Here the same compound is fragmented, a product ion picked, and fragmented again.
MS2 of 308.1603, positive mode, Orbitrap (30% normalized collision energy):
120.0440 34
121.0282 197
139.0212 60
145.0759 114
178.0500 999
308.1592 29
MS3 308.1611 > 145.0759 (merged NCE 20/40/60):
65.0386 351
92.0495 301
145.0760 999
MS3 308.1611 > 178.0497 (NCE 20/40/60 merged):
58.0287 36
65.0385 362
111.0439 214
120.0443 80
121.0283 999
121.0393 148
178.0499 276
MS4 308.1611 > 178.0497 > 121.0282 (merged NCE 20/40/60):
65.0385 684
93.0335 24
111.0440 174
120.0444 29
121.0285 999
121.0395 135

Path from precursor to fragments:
C15H22N3O4+ -(C6H14N2O)-> C9H8NO3+ -(C2H3NO)-> C7H5O2+
Fragmented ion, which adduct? [M+H]+
What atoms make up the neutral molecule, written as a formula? C15H21N3O4
Proposed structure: CN(C)C1CN(C(=O)c2ccc(OCC(N)=O)cc2)CC1O
